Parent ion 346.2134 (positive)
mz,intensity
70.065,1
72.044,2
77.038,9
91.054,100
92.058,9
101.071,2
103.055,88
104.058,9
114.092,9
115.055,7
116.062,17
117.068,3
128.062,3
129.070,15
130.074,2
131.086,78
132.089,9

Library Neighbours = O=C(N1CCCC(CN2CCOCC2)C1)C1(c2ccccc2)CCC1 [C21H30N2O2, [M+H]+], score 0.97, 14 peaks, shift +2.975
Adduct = [M+H]+
Candidate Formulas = C19H27N3O3 (+2.6 ppm), C13H29F2N3O5 (-4.1 ppm), C14H28ClN7O (+5.0 ppm), C12H24FN9O2 (+7.0 ppm), C24H27NO (-9.1 ppm); 27 CHNOPSFCl formulas within 10 ppm
Formula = C19H27N3O3
Precursor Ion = C19H28N3O3+
Smiles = O=C(CNC(=O)C1(c2ccccc2)CCC1)NCCN1CCOCC1
Instrument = Bruker timsTOF Pro 2
Collision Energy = 60 eV
Ccs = 177.9
